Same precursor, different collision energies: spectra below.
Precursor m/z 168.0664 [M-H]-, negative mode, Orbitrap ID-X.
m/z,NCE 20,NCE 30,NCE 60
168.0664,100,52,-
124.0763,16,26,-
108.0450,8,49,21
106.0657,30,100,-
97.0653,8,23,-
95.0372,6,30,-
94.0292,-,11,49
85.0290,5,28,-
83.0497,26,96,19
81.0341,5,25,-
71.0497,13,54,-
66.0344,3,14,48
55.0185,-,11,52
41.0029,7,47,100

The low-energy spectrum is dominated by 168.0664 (C8H10NO3-), the high-energy spectrum by 41.0029 (C2HO-).
formula	C8H11NO3
smiles	Cc1noc(C)c1CCC(=O)O
